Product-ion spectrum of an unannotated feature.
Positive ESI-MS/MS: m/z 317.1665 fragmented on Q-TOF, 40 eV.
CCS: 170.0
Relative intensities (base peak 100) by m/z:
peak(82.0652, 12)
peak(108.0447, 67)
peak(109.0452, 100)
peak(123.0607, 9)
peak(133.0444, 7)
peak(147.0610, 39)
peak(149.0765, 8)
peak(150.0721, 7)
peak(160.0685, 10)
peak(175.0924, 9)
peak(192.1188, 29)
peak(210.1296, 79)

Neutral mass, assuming [M+H]+: 317.1665 - 1.0073 = 316.1592 Da.
Taking C18H21FN2O2 from the 33 candidates at 10 ppm (+1.6 ppm error, RDBE 9).
How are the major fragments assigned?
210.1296 C12H17FNO+, loss of C6H5NO
192.1188 C12H15FN+, loss of C6H7NO2
175.0924 C12H12F+, loss of C6H10N2O2
160.0685 C11H9F+, loss of C7H13N2O2
147.0610 C10H8F+, loss of C8H14N2O2
123.0607 C8H8F+, loss of C10H14N2O2
109.0452 C7H6F+, loss of C11H16N2O2; fluorobenzyl
108.0447 C6H6NO+, loss of C12H16FNO
82.0652 C5H8N+, loss of C13H14FNO2
Substructures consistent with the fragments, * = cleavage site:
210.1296 *N1CCC(CO)(Cc2ccc(F)cc2)C1
192.1188 *CC1(Cc2ccc(F)cc2)CCN(*)C1
109.0452 *Cc1ccc(F)cc1
108.0447 *C(=O)c1[nH]ccc1C
Pretty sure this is Cc1cc[nH]c1C(=O)N1CCC(CO)(Cc2ccc(F)cc2)C1 - formula checks out as C18H21FN2O2.
